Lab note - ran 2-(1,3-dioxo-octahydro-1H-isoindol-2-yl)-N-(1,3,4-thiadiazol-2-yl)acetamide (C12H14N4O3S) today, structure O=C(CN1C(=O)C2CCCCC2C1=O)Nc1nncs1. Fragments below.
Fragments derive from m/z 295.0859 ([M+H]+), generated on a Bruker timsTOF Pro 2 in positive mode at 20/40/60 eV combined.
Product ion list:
#1 166.087 1000 = C9H12NO2+
#2 102.013 401 = C2H4N3S+
#3 295.086 314 = C12H15N4O3S+
#4 81.070 281 = C6H9+
#5 95.050 205 = C6H7O+
#6 194.081 168 = C10H12NO3+
#7 95.086 139 = C7H11+
#8 110.097 131 = C7H12N+
#9 79.054 99 = C6H7+
#10 109.065 59 = C7H9O+
#11 67.055 59 = C5H7+
#12 138.093 54 = C8H12NO+
#13 93.071 52 = C7H9+
#14 77.039 39 = C6H5+
Collision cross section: 166.2
